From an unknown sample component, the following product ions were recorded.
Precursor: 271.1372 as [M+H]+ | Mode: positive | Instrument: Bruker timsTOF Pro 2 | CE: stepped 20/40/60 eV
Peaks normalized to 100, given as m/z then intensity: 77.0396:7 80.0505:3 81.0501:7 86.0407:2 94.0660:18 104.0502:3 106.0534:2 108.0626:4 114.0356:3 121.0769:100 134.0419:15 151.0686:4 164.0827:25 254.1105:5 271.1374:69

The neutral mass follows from [M+H]+ as 271.1372 - 1.0073 = 270.1299 Da.
18 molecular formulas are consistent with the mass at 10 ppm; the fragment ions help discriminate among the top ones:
C14H20ClFN2 +0.1 ppm, 73%
C12H16F2N4O +2.6 ppm, 96%
C12H19FN4S -5.6 ppm, 78%
C15H15FN4 +6.8 ppm, 81%
C15H15FN4 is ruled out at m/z 164.0827, a fragment that C12H16F2N4O explains as C8H10N3O+.
On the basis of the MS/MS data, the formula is C12H16F2N4O (+2.6 ppm; 6 rings and double bonds).
Subformula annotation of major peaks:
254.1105 C12H14F2N3O+, loss of ammonia (H3N)
164.0827 C8H10N3O+, loss of C4H7F2N
151.0686 C5H9F2N2O+, loss of C7H8N2
134.0419 C5H6F2NO+, loss of C7H11N3
108.0626 C4H8F2N+, loss of C8H9N3O
81.0501 C3H7F2+, loss of C9H10N4O
Fragments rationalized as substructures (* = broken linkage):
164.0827 *C(=O)NC1CCc2[nH]ncc2C1
151.0686 *NC(=O)N1CCC(F)(F)C1
134.0419 *C(=O)N1CCC(F)(F)C1
108.0626 *N1CCC(F)(F)C1
Confirmed: O=C(NC1CCc2[nH]ncc2C1)N1CCC(F)(F)C1 (C12H16F2N4O).
